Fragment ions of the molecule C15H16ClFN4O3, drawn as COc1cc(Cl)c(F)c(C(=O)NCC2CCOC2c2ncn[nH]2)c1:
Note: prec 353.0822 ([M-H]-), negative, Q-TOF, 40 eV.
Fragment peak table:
<moz>108.056 108.060 109.009 120.055 138.067 159.002 181.021 193.071 193.078 288.045 353.080</moz>
<i>93 36 14 21 13 100 4 32 15 3 32</i>
CCS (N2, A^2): 175.2
